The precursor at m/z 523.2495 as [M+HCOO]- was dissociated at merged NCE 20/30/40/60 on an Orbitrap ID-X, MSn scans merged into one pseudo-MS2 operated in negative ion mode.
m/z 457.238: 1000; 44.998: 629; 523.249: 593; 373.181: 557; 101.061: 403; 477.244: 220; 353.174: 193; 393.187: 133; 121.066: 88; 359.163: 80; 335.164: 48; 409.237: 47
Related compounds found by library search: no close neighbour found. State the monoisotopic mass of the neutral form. 478.2531. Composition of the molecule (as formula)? C27H36F2O5. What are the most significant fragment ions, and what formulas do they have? 477.244 C27H35F2O5-, 457.238 C27H34FO5-, 353.174 C22H25O4-, 101.061 C5H9O2-, 44.998 CHO2-. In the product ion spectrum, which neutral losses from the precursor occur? CH2O2 (formic acid from the adduct) to 477.244. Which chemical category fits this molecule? Pregnane steroids. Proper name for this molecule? diflucortolone valerate. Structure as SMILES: CCCCC(=O)OCC(=O)C1C(C)CC2C3CC(F)C4=CC(=O)C=CC4(C)C3(F)C(O)CC21C.
